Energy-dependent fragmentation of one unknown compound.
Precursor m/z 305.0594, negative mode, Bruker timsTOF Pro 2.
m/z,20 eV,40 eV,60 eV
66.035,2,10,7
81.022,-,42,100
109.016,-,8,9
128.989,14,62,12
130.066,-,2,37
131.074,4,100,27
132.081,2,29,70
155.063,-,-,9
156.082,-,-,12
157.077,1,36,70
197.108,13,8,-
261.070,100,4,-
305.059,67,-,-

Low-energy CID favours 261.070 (C13H13N2O2S-), whereas high-energy CID favours 81.022 (C4H3NO-).
Ion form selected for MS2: [M-H]-. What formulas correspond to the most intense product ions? 261.070 C13H13N2O2S-; 132.081 C9H10N-; 131.074 C9H9N-; 130.066 C9H8N-; 128.989 C4H3NO2S-; 81.022 C4H3NO-. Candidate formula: C14H14N2O4S. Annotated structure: O=C(O)c1cc(S(=O)(=O)Nc2ccc3c(c2)CCC3)c[nH]1.
